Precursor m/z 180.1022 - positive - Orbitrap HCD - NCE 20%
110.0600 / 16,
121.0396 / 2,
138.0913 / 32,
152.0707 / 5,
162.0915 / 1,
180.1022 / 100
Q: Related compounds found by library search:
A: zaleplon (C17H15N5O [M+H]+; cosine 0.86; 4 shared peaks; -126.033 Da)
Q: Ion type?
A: [M+H]+
Q: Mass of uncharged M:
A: 179.0946
Q: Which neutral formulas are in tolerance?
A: C10H13NO2 (+1.6 ppm), C7H14FNO3 (-4.7 ppm)
Q: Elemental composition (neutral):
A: C10H13NO2
Q: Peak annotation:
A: 152.0707 C8H10NO2+; 138.0913 C8H12NO+; 110.0600 C6H8NO+
Q: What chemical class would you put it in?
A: Anilides
Q: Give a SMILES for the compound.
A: CCOc1ccc(NC(C)=O)cc1
Q: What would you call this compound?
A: phenacetin
